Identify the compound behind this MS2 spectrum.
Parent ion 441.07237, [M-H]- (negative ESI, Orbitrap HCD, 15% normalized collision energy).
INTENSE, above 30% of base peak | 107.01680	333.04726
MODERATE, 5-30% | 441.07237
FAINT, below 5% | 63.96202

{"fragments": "333.04726 C16H14ClN2O2S-, 107.01680 C3H7O2S-", "formula": "C19H23ClN2O4S2", "rdbe": "9", "smiles": "CCCS(=O)(=O)N1CCCc2cc(NS(=O)(=O)Cc3ccccc3Cl)ccc21"}
